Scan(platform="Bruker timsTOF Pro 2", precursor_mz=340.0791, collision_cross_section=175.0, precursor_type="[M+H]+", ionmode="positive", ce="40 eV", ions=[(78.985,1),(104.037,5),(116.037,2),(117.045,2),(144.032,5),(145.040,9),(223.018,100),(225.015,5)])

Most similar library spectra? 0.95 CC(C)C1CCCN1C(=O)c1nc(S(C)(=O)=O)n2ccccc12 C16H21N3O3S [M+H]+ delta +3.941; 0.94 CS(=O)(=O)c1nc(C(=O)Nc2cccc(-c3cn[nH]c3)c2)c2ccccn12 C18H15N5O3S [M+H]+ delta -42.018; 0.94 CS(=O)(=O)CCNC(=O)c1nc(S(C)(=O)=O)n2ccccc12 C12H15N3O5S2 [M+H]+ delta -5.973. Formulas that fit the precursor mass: C10H20ClF2NO5S (-0.2 ppm), C8H14ClF4N5O3 (-0.9 ppm), C14H17N3O3S2 (+2.0 ppm); 93 CHNOPSFCl formulas within 10 ppm. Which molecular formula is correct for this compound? C14H17N3O3S2. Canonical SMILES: CS(=O)(=O)c1nc(C(=O)N2CCCSCC2)c2ccccn12.
